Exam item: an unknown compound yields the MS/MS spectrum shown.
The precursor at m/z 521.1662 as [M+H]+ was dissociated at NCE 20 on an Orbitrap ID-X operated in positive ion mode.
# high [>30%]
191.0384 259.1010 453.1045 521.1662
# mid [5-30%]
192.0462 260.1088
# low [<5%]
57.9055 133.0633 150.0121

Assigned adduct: [M+H]+. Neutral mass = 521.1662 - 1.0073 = 520.1589 Da.
Elemental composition C27H28N4O3S2 (-2.6 ppm, RDBE 16), picked from 257 formulas within 5 ppm.
Main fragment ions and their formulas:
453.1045 C22H21N4O3S2+, loss of C5H8
259.1010 C13H15N4S+, loss of C14H14O3S
192.0462 C8H8N4S+, loss of C19H21O3S
191.0384 C8H7N4S+, loss of C19H22O3S
Which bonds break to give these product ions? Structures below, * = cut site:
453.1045 *Sc1nnc(COc2ccc(-c3ccc(S(C)(=O)=O)cc3)c(C)c2)n1-c1cccnc1
259.1010 *Cc1nnc(SC2CCCC2)n1-c1cccnc1
192.0462 *Cc1nnc(S*)n1-c1cccnc1
191.0384 *Cc1nnc(S*)n1-c1cccnc1
Final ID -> Cc1cc(OCc2nnc(SC3CCCC3)n2-c2cccnc2)ccc1-c1ccc(S(C)(=O)=O)cc1 | C27H28N4O3S2
